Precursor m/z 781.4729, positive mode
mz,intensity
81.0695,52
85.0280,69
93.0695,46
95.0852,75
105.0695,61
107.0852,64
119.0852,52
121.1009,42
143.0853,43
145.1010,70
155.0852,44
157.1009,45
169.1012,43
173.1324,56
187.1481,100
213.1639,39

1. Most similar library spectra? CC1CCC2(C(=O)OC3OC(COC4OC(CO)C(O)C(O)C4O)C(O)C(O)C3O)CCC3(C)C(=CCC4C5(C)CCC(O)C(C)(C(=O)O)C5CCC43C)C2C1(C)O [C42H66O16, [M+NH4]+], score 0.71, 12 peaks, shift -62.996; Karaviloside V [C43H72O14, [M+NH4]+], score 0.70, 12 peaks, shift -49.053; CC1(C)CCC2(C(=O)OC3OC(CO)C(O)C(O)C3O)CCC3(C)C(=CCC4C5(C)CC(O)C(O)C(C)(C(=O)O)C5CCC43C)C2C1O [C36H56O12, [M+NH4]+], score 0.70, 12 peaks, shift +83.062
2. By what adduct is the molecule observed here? [M+H]+
3. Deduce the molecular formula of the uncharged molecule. C42H68O13
4. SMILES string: CC1OC(OC2CCC3(C)C(CCC4(C)C3C=CC3=C5CC(C)(C)CCC5(CO)C(O)CC34C)C2(C)CO)C(O)C(OC2OC(CO)C(O)C(O)C2O)C1O
5. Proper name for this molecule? saikosaponin B
6. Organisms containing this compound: Bupleurum falcatum, Bupleurum smithii, among others
7. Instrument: Orbitrap ID-X
8. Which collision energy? NCE 60%
